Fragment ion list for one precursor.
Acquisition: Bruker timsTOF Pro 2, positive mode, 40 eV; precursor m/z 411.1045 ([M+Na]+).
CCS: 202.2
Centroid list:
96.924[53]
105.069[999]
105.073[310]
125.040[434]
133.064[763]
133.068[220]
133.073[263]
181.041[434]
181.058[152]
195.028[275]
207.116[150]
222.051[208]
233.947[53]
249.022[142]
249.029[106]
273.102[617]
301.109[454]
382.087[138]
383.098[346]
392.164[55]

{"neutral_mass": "388.1147", "precursor_ion": "C19H15F3N4NaO2+", "fragments": "301.109 C18H13N4O+; 133.064 C9H9O+; 105.069 C8H9+", "formula": "C19H15F3N4O2", "rdbe": "13", "groups": "amide; benzene ring; trifluoromethyl", "smiles": "O=C(NC1CCOc2ccccc21)c1cn(-c2ccccc2C(F)(F)F)nn1", "name": "N-(3,4-dihydro-2H-1-benzopyran-4-yl)-1-[2-(trifluoromethyl)phenyl]-1H-1,2,3-triazole-4-carboxamide"}
